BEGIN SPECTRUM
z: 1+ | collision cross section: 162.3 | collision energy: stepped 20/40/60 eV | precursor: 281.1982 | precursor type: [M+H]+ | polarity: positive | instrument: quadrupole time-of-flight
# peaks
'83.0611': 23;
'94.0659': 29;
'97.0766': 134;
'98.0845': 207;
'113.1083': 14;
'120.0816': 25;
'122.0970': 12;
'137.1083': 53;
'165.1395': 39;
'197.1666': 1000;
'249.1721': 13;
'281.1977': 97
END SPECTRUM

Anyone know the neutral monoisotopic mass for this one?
280.1899
Report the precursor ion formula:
C14H25N4O2+
Which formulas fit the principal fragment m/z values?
197.1666 C11H21N2O+; 165.1395 C10H17N2+; 137.1083 C8H13N2+; 98.0845 C5H10N2+; 97.0766 C5H9N2+
Give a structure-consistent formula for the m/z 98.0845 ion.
C5H10N2+
Precursor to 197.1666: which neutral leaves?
C3H4N2O
What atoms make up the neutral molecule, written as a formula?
C14H24N4O2
Index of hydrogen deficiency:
5
functional_groups:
methoxy; tertiary amine; piperazine
Can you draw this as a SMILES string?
COC1(CN2CCN(C)C(c3nc(C)no3)C2)CCC1
Q: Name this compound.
4-[(1-methoxycyclobutyl)methyl]-1-methyl-2-(3-methyl-1,2,4-oxadiazol-5-yl)piperazine
